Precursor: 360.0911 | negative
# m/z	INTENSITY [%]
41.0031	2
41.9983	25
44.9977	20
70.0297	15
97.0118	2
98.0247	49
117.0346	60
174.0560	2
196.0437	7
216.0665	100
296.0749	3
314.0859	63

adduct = [M+HCOO]-
candidate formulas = C17H17NO3S (-0.1 ppm), C8H19FN5O3PS (-0.4 ppm), C10H23ClN3O2PS (-2.6 ppm), C12H18ClN5OS (+2.7 ppm); 25 CHNOPSFCl formulas within 5 ppm
formula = C17H17NO3S
neutral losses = CH2O2 (formic acid from the adduct) to 314.0859
groups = amide, alcohol, benzene ring, furan, thiophene
smiles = CC(O)(CNC(=O)c1cc2ccccc2o1)Cc1ccsc1
instrument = Orbitrap ID-X, MSn scans merged into one pseudo-MS2
collision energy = stepped or merged NCE 15/20/40/60
